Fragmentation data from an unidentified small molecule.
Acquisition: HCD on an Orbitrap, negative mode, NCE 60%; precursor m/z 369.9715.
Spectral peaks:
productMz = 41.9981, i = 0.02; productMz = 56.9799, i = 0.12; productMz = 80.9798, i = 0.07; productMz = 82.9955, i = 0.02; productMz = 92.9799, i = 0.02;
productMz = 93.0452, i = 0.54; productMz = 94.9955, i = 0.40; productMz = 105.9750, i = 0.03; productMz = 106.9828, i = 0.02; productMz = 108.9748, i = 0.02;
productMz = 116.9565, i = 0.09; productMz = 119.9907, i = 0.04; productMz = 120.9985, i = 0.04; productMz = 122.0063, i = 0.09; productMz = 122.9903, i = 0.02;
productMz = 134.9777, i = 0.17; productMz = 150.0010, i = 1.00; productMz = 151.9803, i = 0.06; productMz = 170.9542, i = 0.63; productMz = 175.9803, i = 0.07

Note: [M-H]- assumed; M = 369.9715 + 1.0073 = 370.9788 Da.
formula_candidates=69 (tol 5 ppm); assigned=C13H10ClN3O4S2; error=-3.6 ppm; rdbe=10
Breaking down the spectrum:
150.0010 C7H4NOS-, loss of C6H5ClN2O3S
116.9565 C4H2ClS-, loss of C9H7N3O4S
93.0452 C5H5N2-, loss of C8H4ClNO4S2
80.9798 C4HS-, loss of C9H8ClN3O4S
Class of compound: Amino acids, peptides, and analogues
The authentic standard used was Lornoxicam, C13H10ClN3O4S2, SMILES CN1C(C(=O)Nc2ccccn2)=C(O)c2sc(Cl)cc2S1(=O)=O.
